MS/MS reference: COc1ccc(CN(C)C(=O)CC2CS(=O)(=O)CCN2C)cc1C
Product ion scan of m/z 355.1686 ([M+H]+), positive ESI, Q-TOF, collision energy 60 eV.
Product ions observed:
79.0540, 5.5
91.0544, 30.6
119.0498, 7.2
120.0572, 12.8
135.0810, 100.0
148.0433, 9.2
